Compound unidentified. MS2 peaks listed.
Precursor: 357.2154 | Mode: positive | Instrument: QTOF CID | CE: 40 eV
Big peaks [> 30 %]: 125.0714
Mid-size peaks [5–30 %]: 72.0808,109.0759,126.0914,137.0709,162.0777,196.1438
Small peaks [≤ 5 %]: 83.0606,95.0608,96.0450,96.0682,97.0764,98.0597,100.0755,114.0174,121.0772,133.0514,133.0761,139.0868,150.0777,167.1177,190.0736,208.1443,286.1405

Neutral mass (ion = [M+H]+): 357.2154 - 1.0073 = 356.2081 Da.
40 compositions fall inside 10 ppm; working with C17H24N8O (+2.3 ppm; RDBE 10).
Product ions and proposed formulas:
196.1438 C10H18N3O+, loss of C7H7N5
162.0777 C7H8N5+, loss of C10H17N3O
137.0709 C7H9N2O+, loss of C10H16N6
126.0914 C7H12NO+, loss of C10H13N7
125.0714 C6H9N2O+, loss of C11H16N6
109.0759 C6H9N2+, loss of C11H16N6O
72.0808 C4H10N+, loss of C13H15N7O
These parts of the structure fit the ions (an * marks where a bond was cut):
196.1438 *C1OCCN(CC)C1c1cncn1C
162.0777 *CNc1ncnc2c1cnn2C
126.0914 *CC1OCCN(CC)C1*
72.0808 *CCN(*)CC
Pretty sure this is Cn1cncc1C1C(CNc2ncnc3c2cnn3C)OCCN1CC - formula checks out as C17H24N8O.
